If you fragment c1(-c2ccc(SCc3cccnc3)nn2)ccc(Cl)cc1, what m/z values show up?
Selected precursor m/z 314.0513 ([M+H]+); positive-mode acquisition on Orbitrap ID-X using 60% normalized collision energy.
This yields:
280.0638(1.000)
92.0490(0.938) C6H6N+
124.0211(0.751) C6H6NS+
93.0568(0.438) C6H7N+
117.0568(0.360)
65.0382(0.220)
191.0368(0.114) C10H8ClN2+
222.0014(0.086) C10H7ClN2S+
156.0677(0.085) C10H8N2+
194.9900(0.075)
80.0490(0.049) C5H6N+
204.0447(0.043)
143.0600(0.037)
220.9933(0.025) C10H6ClN2S+
90.0458(0.024)
245.0945(0.023)
155.0598(0.022) C10H7N2+
244.0868(0.021)
